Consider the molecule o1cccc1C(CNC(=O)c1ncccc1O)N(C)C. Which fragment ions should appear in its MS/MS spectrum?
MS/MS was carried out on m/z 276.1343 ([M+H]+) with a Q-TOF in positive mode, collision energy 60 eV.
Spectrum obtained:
<pre>
65.039 <4> <C5H5+>
66.034 <12> <C4H4N+>
67.018 <5> <C4H3O+>
67.042 <7> <C4H5N+>
67.055 <3> <C5H7+>
80.049 <9> <C5H6N+>
82.065 <20> <C5H8N+>
83.049 <5> <C5H7O+>
94.029 <100> <C5H4NO+>
109.053 <2> <C6H7NO+>
110.060 <7> <C6H8NO+>
185.070 <2> <C11H9N2O+>
</pre>
Ion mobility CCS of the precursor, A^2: 161.2
